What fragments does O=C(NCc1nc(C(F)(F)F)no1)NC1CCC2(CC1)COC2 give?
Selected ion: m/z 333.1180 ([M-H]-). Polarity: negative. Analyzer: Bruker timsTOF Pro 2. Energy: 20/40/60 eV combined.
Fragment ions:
strong (>30%): 166.0238 [C4H3F3N3O-] 192.0034 [C5HF3N3O2-] 71.0264 [C2H3N2O-] 146.0174 [C4H2F2N3O-]
medium (5-30%): 333.1181 [C13H16F3N4O3-] 171.9964 [C5F2N3O2-] 290.1122 [C12H15F3N3O2-] 96.0202 [C3H2N3O-] 111.0185 [C2H2F3N2-] 195.1134 [C10H15N2O2-]
weak (<5%): 211.1081
Collision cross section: 169.7
